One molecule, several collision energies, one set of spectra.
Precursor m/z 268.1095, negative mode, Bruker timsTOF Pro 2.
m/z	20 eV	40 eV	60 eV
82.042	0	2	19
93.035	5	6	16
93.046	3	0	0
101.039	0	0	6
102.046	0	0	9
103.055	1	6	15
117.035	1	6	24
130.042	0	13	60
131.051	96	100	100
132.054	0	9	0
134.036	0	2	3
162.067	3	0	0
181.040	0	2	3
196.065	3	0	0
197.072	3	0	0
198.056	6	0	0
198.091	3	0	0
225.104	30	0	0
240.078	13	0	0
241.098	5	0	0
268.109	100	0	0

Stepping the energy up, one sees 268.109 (C15H14N3O2-) lose its lead to 131.051 (C9H7O-).
adduct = [M-H]-
formula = C15H15N3O2
name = N-(1-ethyl-1H-pyrazol-5-yl)-2H-chromene-3-carboxamide
smiles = CCn1nccc1NC(=O)C1=Cc2ccccc2OC1
